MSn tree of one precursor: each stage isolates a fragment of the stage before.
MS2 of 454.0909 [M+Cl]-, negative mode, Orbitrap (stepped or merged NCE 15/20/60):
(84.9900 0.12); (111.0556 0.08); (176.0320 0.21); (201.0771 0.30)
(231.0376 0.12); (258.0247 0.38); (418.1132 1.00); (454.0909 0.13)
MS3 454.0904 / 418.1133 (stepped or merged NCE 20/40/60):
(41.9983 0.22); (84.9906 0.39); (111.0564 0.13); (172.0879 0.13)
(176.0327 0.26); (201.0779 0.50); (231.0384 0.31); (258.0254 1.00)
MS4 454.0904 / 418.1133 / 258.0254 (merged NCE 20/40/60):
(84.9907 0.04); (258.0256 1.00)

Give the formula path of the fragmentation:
C19H16ClF3N5O3-, minus ClH gives C19H15F3N5O3-
Q: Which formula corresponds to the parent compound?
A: C19H16F3N5O3
Q: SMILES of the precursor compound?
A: O=C(Cn1nc(-c2cccnc2)n(C2CC2)c1=O)Nc1ccc(OC(F)(F)F)cc1
